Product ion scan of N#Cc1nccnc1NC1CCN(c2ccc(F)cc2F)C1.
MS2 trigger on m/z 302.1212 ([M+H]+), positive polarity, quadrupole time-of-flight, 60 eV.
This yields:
m/z (Th)              RelativeIntensity [%]
75.0236               6
95.0298               23
100.0190              10
101.0204              7
113.0202              81
118.0406              16
120.0248              39
127.0359              36
128.0349              6
133.0458              5
134.0422              4
140.0310              100
141.0285              21
142.0470              27
145.0513              18
148.0310              28
153.0411              5
154.0472              4
166.0466              8
180.0623              4
